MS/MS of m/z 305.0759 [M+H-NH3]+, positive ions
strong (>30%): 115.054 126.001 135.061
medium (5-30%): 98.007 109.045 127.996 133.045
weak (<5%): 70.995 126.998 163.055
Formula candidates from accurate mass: C10H19F3NO5P (-0.4 ppm), C11H19ClF3NO4 (-0.9 ppm), C15H16FN3O2S (+1.4 ppm); 61 CHNOPSFCl formulas within 10 ppm
So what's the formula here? C15H16FN3O2S
What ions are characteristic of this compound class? 109.045 = fluorobenzyl
Suggested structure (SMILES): Cc1ncsc1C(=O)NCC(Cc1ccc(F)cc1)C(N)=O
Which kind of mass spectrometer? Bruker timsTOF Pro 2
Energy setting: 40 eV
Collision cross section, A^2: 161.1
